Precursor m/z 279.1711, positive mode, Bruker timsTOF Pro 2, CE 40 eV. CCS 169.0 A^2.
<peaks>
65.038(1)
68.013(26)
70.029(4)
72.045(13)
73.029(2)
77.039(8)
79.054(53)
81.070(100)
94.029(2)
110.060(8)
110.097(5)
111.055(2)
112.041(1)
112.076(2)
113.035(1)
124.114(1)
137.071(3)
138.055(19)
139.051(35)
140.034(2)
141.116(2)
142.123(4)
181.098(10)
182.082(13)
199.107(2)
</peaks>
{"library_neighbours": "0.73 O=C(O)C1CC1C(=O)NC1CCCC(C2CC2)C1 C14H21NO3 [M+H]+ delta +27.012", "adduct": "[M+H]+", "formula": "C15H22N2O3", "smiles": "CC(C)c1cc(C(=O)N2CCOC3(CCCC3)C2)on1", "name": "9-[3-(propan-2-yl)-1,2-oxazole-5-carbonyl]-6-oxa-9-azaspiro[4.5]decane"}
